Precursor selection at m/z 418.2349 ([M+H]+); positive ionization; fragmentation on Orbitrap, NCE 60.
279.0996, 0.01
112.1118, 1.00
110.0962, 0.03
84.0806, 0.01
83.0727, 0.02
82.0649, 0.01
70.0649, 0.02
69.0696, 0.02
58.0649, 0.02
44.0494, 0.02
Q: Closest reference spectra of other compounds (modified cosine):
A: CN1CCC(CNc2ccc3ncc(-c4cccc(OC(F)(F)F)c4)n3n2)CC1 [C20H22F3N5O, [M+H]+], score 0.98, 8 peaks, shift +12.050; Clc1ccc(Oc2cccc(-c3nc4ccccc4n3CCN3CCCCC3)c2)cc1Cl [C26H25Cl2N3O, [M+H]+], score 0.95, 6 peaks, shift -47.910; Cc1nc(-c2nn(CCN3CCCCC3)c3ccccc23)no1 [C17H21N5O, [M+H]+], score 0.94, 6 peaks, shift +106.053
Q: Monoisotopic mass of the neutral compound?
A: 417.2277
Q: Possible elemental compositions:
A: C23H27N7O (-0.2 ppm), C14H36ClN7O3S (-3.0 ppm), C17H37FNO7P (-3.7 ppm), C14H35N5O7S (+4.6 ppm); 41 CHNOPSFCl formulas within 5 ppm
Q: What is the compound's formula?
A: C23H27N7O
Q: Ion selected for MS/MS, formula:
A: C23H28N7O+
Q: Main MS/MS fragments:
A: 112.1118 C7H14N+, 110.0962 C7H12N+
Q: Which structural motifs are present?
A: tertiary amine, benzene ring, pyridine, piperidine, pyrazole, pyrimidine
Q: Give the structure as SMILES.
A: CCOc1ccc2cc(-c3nn(CC4CCN(C)CC4)c4ncnc(N)c34)ccc2n1
